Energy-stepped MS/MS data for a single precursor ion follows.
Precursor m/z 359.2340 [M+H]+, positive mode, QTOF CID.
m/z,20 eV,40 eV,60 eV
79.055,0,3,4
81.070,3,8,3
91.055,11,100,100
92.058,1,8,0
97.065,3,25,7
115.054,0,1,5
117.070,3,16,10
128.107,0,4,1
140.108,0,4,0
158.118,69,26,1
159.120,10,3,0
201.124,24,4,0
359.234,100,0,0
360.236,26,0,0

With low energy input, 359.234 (C21H31N2O3+) is the prominent product ion; with high energy input, 91.055 (C7H7+) is.
Fragment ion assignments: 201.124 C9H17N2O3+; 158.118 C8H16NO2+; 117.070 C9H9+; 97.065 C6H9O+; 91.055 C7H7+. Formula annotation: C21H30N2O3. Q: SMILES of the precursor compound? O=C(NC(CC1CCC1)c1ccccc1)N1CCOC2(CCOCC2)C1.
